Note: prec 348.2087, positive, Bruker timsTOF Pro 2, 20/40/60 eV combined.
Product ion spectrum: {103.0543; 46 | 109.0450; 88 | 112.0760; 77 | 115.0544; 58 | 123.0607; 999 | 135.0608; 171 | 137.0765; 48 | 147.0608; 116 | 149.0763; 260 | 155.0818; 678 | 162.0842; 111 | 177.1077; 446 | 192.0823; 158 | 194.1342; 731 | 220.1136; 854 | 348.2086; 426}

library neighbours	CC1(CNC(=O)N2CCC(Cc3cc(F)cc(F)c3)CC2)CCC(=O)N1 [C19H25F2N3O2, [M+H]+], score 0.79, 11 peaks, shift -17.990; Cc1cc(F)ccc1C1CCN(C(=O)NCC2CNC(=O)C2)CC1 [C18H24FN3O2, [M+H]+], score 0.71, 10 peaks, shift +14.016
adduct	[M+H]+
formula	C19H26FN3O2
fragments	220.1136 C13H15FNO+; 194.1342 C12H17FN+; 192.0823 C11H11FNO+; 177.1077 C12H14F+; 155.0818 C7H11N2O2+; 149.0763 C10H10F+; 135.0608 C9H8F+; 123.0607 C8H8F+
rdbe	8
groups	lactam, urea, benzene ring, piperidine, aryl fluoride
smiles	Cc1cc(F)ccc1C1CCN(C(=O)NCC2(C)CCC(=O)N2)CC1
